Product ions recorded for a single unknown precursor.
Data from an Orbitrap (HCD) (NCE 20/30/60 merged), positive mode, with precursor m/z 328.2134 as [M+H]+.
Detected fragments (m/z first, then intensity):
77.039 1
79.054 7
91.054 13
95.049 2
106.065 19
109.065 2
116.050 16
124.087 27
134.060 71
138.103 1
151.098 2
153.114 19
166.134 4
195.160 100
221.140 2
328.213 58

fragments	195.160 C10H19N4+, 153.114 C7H13N4+, 134.060 C8H8NO+, 124.087 C6H10N3+, 116.050 C8H6N+, 106.065 C7H8N+, 91.054 C7H7+, 79.054 C6H7+
formula	C18H25N5O
groups	amide, aniline nitrogen, benzene ring, piperidine
smiles	CNc1ccccc1C(=O)N1CCCC(c2nncn2C(C)C)C1
